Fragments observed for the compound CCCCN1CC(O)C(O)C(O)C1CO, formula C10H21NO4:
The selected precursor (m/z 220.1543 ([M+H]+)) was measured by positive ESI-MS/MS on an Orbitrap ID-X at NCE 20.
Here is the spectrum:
strong (>30%): 220.1539 [C10H22NO4+]
medium (5-30%): 202.1433 [C10H20NO3+] 158.1171 [C8H16NO2+]
weak (<5%): 184.1328 [C10H18NO2+] 116.1065 [C6H14NO+]
